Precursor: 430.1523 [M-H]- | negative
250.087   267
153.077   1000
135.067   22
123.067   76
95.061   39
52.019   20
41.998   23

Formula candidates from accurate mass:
C23H21N5O4 (+0.5 ppm), C19H25F3N3O3P (+2.4 ppm), C13H19F6N9O (-4.9 ppm); 84 CHNOPSFCl formulas within 5 ppm
Assigned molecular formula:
C23H21N5O4
Formula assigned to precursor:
C23H20N5O4-
What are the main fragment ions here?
250.087 C16H12NO2-, 153.077 C6H9N4O-, 123.067 C5H7N4-
Substructure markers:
41.998 = cyanate
Functional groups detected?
ester, alcohol, methoxy, urea, benzene ring, alkyne
Elucidated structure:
COC(=O)c1cccc(C#Cc2cccc(NC(=O)N3CCn4nnc(CO)c4C3)c2)c1
Which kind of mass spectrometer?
Orbitrap ID-X
Which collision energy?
NCE 30%
